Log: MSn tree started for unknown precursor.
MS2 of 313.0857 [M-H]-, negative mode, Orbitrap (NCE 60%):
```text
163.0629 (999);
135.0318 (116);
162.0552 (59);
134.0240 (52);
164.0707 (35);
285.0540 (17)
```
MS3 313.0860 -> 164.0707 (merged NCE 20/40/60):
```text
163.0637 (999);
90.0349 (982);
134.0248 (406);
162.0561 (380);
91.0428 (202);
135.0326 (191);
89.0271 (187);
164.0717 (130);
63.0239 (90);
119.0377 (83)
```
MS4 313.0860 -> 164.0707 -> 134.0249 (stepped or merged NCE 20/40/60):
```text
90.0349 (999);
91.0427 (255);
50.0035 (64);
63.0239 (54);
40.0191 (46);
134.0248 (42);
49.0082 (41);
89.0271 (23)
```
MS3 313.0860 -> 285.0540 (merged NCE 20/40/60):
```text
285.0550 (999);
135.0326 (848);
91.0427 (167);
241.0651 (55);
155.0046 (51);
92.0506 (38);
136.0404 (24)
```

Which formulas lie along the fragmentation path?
C13H17N2O5S- -(C4H7NO3S)-> C9H10NO2- -(C2H6)-> C7H4NO2-
C13H17N2O5S- -(C2H4)-> C11H13N2O5S-
1. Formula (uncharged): C13H18N2O5S
2. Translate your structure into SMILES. CCOC(=O)c1ccc(NS(=O)(=O)N2CCOCC2)cc1
